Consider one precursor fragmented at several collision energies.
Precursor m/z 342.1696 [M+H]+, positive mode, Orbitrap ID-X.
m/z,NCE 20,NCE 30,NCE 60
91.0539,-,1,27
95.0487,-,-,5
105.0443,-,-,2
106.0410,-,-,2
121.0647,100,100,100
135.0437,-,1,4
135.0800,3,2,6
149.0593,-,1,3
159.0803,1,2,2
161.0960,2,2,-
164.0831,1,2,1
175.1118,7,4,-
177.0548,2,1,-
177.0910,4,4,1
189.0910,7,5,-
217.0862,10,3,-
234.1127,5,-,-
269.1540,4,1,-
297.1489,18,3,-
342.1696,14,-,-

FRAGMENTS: 217.0862 C13H13O3+, 121.0647 C8H9O+, 91.0539 C7H7+
FORMULA: C20H23NO4
SMILES: COc1cccc(CNC(=O)COc2cccc3c2OC(C)(C)C3)c1
